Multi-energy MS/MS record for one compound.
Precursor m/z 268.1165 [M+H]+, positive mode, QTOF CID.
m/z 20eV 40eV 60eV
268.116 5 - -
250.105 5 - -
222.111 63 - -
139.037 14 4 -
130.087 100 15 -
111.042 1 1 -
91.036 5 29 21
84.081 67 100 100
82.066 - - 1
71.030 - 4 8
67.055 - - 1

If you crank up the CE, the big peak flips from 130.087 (C6H12NO2+) to 84.081 (C5H10N+).
fragments: 222.111 C10H15F3NO+; 139.037 C5H6F3O+; 130.087 C6H12NO2+; 91.036 C4H5F2+; 84.081 C5H10N+
formula: C11H16F3NO3
smiles: C1CCCN(C(=O)CC(C)C(F)(F)F)C1C(=O)O
